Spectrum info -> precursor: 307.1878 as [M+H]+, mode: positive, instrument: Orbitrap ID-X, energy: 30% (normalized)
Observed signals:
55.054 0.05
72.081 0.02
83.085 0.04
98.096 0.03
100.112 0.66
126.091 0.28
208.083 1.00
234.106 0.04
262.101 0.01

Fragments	208.083 C8H10N5O2+; 126.091 C7H12NO+; 100.112 C6H14N+
Formula	C14H22N6O2
Groups	amide; urea; pyrrolidine
Smiles	O=C(Nc1n[nH]nc1C(=O)N1CCCC1)N1CCCCCC1
